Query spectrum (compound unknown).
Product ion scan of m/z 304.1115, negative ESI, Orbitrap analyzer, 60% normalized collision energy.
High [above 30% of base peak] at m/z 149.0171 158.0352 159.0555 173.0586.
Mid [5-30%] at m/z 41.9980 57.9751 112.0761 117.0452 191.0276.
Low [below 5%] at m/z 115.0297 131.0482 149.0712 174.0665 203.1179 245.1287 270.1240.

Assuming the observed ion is [M-H]-, M is 304.1115 + 1.0073 = 305.1188 Da.
With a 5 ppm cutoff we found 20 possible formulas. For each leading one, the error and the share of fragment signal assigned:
C8H16FN9OS +1.7 ppm, 64%
C7H18ClF2N7O2 +3.0 ppm, 70%
C15H19N3O2S -3.3 ppm, 100%
C15H16FN3O3 +4.0 ppm, 76%
C7H21ClFN7OS -4.3 ppm, 68%
In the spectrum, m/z 149.0171 is attributed to C7H5N2S- from C15H19N3O2S, which C15H16FN3O3 cannot reproduce.
On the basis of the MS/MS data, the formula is C15H19N3O2S (-3.3 ppm; 8 rings and double bonds).
Identify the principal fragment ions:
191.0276 C9H7N2OS-, loss of C6H11NO
149.0171 C7H5N2S-, loss of C8H13NO2
117.0452 C7H5N2-, loss of C8H13NO2S
112.0761 C6H10NO-, loss of C9H8N2OS
57.9751 CNS-, loss of C14H18N2O2
Fragment-to-structure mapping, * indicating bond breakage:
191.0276 *C(=S)Nc1ccc(NC(C)=O)cc1
112.0761 *NC(=O)C1CCCC1
Identified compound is N-{[4-(acetylamino)phenyl]carbamothioyl}cyclopentanecarboxamide; C15H19N3O2S; CC(=O)Nc1ccc(NC(=S)NC(=O)C2CCCC2)cc1
